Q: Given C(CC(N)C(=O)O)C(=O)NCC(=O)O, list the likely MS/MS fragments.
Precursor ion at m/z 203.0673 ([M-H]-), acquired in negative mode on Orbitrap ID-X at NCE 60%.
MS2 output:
74.0241 100 [C2H4NO2-]
82.0292 22 [C4H4NO-]
85.0401 15
